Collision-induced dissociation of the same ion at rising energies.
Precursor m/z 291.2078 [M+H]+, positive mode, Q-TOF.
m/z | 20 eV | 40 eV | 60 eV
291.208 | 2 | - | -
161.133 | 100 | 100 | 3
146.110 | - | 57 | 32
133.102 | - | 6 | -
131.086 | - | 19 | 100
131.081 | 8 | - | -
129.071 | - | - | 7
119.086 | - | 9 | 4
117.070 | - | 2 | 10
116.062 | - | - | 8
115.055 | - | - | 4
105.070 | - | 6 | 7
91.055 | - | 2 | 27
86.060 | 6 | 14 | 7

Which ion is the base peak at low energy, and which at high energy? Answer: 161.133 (C12H17+) and 131.086 (C10H11+), respectively.
- Formula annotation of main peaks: 161.133 C12H17+, 146.110 C11H14+, 131.086 C10H11+, 91.055 C7H7+, 86.060 C4H8NO+
- Formula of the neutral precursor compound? C17H26N2O2
- Structure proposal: CC(NC(=O)C1COCCN1)c1ccc(C(C)(C)C)cc1
